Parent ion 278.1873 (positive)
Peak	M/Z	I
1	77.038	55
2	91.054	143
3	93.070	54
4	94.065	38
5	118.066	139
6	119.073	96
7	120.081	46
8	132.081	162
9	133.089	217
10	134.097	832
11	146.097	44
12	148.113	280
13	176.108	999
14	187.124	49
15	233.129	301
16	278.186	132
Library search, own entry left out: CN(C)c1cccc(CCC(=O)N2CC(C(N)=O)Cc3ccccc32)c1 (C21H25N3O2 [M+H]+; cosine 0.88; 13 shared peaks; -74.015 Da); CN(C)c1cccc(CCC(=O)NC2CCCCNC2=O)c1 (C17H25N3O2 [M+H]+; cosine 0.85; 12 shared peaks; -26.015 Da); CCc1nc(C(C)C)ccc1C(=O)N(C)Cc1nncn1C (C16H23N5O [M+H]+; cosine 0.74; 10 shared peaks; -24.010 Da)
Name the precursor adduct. [M+H]+
How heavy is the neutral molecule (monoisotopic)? 277.1790
Formulas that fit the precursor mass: C12H24FN3O3 (-0.5 ppm), C15H23N3O2 (+3.6 ppm), C10H21F2N7 (-9.5 ppm); 9 CHNOPSFCl formulas within 10 ppm
Which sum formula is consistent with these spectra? C15H23N3O2
Label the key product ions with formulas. 233.129 C13H17N2O2+; 176.108 C11H14NO+; 148.113 C10H14N+; 134.097 C9H12N+; 133.089 C9H11N+
Can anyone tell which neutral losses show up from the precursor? C2H7N (dimethylamine or ethylamine) to 233.129
How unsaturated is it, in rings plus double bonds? 6
Structure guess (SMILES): CCNC(=O)CNC(=O)CCc1cccc(N(C)C)c1
Which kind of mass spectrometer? Bruker timsTOF Pro 2
CE: stepped 20/40/60 eV
Collision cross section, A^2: 162.5
